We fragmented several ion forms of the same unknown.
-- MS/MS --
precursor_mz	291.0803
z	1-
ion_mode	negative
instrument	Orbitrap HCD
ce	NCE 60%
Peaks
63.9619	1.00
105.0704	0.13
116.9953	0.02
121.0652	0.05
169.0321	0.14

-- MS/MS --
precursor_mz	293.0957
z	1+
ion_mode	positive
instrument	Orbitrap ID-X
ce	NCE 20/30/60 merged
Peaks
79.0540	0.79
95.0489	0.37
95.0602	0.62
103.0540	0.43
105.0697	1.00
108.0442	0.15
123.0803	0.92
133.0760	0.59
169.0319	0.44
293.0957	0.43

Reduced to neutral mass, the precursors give 292.0876 from 291.0803 as [M-H]-, 292.0884 from 293.0957 as [M+H]+.
Question: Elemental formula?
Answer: C14H16N2O3S
Question: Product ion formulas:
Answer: from the [M+H]+ precursor, 169.0319 C8H9O2S+; 108.0442 C6H6NO+; 105.0697 C8H9+; 103.0540 C8H7+; 95.0602 C5H7N2+
Question: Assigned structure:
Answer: N(c1nocc1C1CC1)S(=O)(=O)c1ccc(C)c(C)c1
